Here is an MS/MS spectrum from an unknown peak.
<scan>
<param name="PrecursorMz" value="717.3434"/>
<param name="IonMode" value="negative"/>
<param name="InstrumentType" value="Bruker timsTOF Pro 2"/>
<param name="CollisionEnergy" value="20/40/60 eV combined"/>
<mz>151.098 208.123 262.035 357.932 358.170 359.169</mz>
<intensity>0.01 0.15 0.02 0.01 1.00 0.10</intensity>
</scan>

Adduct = [2M-H]-
Formula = C18H22FN5O2
Smiles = CNC(=O)c1nc(C2CCN(C(=O)C(C)c3ccccc3F)CC2)n[nH]1
Name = 3-{1-[2-(2-fluorophenyl)propanoyl]piperidin-4-yl}-N-methyl-1H-1,2,4-triazole-5-carboxamide
